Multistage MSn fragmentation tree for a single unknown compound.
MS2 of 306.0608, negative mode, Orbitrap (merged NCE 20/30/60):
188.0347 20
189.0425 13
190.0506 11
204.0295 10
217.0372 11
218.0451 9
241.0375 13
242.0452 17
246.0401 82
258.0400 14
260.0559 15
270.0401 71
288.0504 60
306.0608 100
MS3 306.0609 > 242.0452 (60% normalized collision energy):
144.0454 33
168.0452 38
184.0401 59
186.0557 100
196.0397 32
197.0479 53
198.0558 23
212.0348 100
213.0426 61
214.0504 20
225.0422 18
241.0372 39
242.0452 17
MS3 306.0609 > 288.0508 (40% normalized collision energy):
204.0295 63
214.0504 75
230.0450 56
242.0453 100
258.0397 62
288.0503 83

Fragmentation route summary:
C14H12NO7- -(CH4O3)-> C13H8NO4-
C14H12NO7- -(H2O)-> C14H10NO6-
By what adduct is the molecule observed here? [M-H]-. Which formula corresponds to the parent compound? C14H13NO7. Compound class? Quinolines and derivatives / Benzoquinolines. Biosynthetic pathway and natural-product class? Alkaloids / Tyrosine alkaloids / Amarylidaceae alkaloids. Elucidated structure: O1COc2c1cc1c(c2O)C(=O)NC2C1=CC(O)C(O)C2O. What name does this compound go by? Narciclasine.
